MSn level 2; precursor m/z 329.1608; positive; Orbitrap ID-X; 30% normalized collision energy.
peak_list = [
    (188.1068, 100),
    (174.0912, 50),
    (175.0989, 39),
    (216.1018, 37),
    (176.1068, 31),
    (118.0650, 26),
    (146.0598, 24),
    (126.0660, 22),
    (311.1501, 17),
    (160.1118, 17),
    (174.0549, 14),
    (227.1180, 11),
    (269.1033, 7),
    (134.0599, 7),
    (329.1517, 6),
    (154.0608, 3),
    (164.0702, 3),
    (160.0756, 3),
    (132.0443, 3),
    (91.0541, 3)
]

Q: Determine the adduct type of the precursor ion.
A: [M+H]+
Q: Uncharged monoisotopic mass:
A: 328.1535
Q: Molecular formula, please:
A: C17H20N4O3
Q: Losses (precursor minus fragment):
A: H2O (water) to 311.1501
Q: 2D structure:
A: Cc1noc(CNC(=O)COc2cccc3c2ccn3C(C)C)n1
